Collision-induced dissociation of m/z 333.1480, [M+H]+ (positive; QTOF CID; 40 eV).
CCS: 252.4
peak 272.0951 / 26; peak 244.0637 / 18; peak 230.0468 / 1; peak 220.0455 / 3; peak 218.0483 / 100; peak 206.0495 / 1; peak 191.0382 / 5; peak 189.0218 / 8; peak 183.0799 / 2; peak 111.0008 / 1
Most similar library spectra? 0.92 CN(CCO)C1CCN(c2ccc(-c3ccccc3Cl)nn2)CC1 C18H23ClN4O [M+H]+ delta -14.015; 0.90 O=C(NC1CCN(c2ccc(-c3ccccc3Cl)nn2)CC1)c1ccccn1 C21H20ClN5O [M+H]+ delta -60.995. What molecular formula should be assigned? C17H21ClN4O. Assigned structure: OCCNC1CCN(c2ccc(-c3ccccc3Cl)nn2)CC1.
